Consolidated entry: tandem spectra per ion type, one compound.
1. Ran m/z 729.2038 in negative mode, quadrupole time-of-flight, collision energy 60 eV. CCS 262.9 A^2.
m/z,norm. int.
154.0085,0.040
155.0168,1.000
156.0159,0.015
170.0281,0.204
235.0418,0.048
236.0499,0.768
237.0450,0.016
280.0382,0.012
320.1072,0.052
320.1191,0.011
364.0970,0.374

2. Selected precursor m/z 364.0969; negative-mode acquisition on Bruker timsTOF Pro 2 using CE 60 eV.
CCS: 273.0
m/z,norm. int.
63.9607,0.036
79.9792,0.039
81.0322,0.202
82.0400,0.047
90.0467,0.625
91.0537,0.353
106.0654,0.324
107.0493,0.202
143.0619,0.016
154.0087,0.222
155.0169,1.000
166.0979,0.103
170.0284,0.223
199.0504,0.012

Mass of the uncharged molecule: 365.1055 from 729.2038 as [2M-H]-; 365.1042 from 364.0969 as [M-H]-.
What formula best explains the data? C16H19N3O5S
Q: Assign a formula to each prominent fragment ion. from the [M-H]- precursor, 170.0284 C7H8NO2S-, 155.0169 C7H7O2S-, 106.0654 C7H8N-, 91.0537 C7H7-, 90.0467 C7H6-
Give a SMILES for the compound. Cc1cc(S(=O)(=O)Nc2ccn(C3CCOCC3)n2)ccc1C(=O)O
